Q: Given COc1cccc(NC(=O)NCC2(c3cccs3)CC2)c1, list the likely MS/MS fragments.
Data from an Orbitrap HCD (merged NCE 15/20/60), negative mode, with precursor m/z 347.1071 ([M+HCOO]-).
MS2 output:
peaks <- data.frame(mz = c(44.998, 107.038, 122.061, 301.101),
  intensity = c(100, 25, 35, 43),
  label = c(NA, "C6H5NO-", "C7H8NO-", "C16H17N2O2S-"))
